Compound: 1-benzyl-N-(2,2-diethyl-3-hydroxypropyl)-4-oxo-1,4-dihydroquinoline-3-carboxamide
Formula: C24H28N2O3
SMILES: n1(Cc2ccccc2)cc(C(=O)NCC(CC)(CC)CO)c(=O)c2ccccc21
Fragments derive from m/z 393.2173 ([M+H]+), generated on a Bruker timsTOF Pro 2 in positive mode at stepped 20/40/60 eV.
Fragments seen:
91.0546 999 / 114.1282 36 / 262.0867 289 / 280.0971 69 / 375.2075 197 / 393.2183 425
Collision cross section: 195.4
